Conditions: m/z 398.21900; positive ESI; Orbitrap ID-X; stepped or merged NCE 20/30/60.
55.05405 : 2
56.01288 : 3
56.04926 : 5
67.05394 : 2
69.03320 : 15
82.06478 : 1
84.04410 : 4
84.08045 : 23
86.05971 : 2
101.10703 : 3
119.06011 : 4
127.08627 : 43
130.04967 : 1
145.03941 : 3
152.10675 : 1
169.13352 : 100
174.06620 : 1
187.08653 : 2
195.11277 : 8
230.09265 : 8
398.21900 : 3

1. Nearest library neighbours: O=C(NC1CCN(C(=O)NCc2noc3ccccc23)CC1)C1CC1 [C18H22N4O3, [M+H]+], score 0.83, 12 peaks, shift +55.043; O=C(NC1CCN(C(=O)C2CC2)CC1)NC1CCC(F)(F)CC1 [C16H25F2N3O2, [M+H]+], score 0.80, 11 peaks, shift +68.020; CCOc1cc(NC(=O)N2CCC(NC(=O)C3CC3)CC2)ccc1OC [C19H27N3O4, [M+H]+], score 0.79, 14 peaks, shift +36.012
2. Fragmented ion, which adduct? [M+H]+
3. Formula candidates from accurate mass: C21H27N5O3 (+0.8 ppm), C16H30F3N5OS (-1.5 ppm), C18H28FN5O4 (-2.0 ppm); 27 CHNOPSFCl formulas within 5 ppm
4. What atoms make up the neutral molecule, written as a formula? C21H27N5O3
5. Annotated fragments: 195.11277 C10H15N2O2+, 169.13352 C9H17N2O+, 127.08627 C6H11N2O+, 84.08045 C5H10N+, 69.03320 C4H5O+
6. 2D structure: c1(-c2noc(C(C)CNC(=O)N3CCC(NC(=O)C4CC4)CC3)n2)ccccc1
